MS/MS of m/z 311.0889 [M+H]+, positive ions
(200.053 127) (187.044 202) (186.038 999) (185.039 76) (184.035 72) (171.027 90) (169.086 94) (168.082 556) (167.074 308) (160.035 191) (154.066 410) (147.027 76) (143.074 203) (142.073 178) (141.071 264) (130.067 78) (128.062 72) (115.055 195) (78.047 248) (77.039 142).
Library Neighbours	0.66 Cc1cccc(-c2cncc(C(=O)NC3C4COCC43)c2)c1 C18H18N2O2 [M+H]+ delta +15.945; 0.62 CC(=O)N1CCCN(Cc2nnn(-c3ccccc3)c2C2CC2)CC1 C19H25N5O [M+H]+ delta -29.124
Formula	C14H18N2O2S2
Diagnostic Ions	77.039 = phenyl
Smiles	Cc1ccc(S(=O)(=O)Nc2cccc(CN(C)C)c2)s1
Instrument	Bruker timsTOF Pro 2
Collision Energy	60 eV
Ccs	172.2
